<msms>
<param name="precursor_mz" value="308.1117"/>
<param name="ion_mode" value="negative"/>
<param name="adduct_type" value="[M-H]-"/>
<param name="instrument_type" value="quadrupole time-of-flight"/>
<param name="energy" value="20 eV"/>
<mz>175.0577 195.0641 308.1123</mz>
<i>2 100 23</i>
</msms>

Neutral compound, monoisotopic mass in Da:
309.1188
What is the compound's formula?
C13H18F3NO4
What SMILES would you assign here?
C(=O)(O)C1COCCN1C(=O)C1CCCC(C(F)(F)F)C1
